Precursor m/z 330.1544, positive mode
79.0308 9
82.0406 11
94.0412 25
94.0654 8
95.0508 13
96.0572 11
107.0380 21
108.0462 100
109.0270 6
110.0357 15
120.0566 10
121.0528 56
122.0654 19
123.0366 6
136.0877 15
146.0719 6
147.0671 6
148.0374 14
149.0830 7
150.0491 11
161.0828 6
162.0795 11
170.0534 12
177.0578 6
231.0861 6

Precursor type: [M+H]+
Elemental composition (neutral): C14H18F3N5O
Please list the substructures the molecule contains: morpholine, pyrimidine, trifluoromethyl
Which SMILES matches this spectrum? FC(F)(F)C1(C)CN(c2cc3nncn3c(C)n2)CC(C)(C)O1
Best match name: 2,2,6-trimethyl-4-{5-methyl-[1,2,4]triazolo[4,3-c]pyrimidin-7-yl}-6-(trifluoromethyl)morpholine
MS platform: Bruker timsTOF Pro 2
Energy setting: 60 eV
CCS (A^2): 172.4
